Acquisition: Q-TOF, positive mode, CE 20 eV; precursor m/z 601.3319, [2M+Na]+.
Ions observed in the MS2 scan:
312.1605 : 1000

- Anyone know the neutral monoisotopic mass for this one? 289.1712
- What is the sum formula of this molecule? C14H27NO3S
- Peak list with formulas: 312.1605 C14H27NNaO3S+
